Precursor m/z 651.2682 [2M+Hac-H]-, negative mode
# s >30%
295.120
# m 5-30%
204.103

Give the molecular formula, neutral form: C16H16N4O2. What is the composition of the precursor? C34H35N8O6-. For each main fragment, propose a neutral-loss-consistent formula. 295.120 C16H15N4O2-. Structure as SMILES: COCc1ccccc1CNC(=O)c1ccc2[nH]nnc2c1. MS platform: Bruker timsTOF Pro 2. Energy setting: 40 eV. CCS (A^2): 247.1.
